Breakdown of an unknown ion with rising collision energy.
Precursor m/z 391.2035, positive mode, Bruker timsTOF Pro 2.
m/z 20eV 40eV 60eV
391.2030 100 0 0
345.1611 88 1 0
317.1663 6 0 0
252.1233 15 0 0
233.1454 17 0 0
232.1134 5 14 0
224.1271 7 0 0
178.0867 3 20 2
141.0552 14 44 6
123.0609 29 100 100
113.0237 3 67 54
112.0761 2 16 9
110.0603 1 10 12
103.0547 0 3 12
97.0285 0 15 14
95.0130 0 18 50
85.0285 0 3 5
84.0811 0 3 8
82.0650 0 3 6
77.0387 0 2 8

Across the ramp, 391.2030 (C21H28FN2O4+) is the base peak at the low end and 123.0609 (C8H8F+) at the high end.
Ion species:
[M+H]+
Exercise: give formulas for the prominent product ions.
345.1611 C19H22FN2O3+; 252.1233 C13H18NO4+; 233.1454 C14H18FN2+; 232.1134 C14H15FNO+; 178.0867 C10H12NO2+; 123.0609 C8H8F+; 113.0237 C5H5O3+; 112.0761 C6H10NO+
Write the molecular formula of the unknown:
C21H27FN2O4
Q: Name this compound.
ethyl 1-(4-{[(3-fluoro-4-methylphenyl)methyl]carbamoyl}piperidine-1-carbonyl)cyclopropane-1-carboxylate
Identify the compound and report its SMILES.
O=C(OCC)C1(C(=O)N2CCC(C(=O)NCc3ccc(C)c(F)c3)CC2)CC1
